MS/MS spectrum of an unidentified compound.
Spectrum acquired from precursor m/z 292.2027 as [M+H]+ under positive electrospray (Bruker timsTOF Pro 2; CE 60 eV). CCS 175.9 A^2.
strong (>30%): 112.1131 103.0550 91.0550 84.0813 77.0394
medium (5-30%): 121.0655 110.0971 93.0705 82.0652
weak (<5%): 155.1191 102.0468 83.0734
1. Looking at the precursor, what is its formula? C16H26N3O2+
2. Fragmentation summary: 112.1131 C7H14N+, 84.0813 C5H10N+, 77.0394 C6H5+
3. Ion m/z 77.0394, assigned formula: C6H5+
4. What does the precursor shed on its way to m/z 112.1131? C9H12N2O2
5. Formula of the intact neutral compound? C16H25N3O2
6. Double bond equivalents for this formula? 6
7. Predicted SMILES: CCN1CCCC(NC(=O)NC(C)c2cccc(O)c2)C1
